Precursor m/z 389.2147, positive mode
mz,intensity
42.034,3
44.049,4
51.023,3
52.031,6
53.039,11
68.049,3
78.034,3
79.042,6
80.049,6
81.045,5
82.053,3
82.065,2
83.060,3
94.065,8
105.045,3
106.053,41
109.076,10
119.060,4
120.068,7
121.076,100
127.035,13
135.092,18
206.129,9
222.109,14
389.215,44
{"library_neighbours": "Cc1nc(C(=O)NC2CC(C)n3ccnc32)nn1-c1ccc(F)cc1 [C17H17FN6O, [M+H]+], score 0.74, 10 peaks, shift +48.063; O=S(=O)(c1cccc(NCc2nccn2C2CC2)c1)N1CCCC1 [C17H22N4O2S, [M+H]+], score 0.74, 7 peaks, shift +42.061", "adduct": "[M+H]+", "neutral_mass": "388.2075", "formula": "C21H26F2N4O", "smiles": "Cn1ccnc1C1CN(CCCc2c(F)cccc2F)CC1NC(=O)C1CC1", "instrument": "Orbitrap ID-X, MSn scans merged into one pseudo-MS2", "collision_energy": "NCE 20/40/45/60 merged"}
